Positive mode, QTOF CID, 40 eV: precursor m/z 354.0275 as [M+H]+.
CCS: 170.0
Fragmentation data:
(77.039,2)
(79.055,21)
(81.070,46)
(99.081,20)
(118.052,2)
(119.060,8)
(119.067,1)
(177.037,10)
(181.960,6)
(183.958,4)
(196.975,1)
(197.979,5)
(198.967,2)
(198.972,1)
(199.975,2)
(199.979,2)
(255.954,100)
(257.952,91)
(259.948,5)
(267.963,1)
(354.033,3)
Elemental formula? C14H16BrN3OS
Fragment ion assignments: 255.954 C8H7BrN3S+, 99.081 C6H11O+, 81.070 C6H9+, 79.055 C6H7+
Telltale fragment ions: 77.039 = phenyl
Can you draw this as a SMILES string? Brc1ccccc1-c1nnc(SCC2CCCCO2)[nH]1
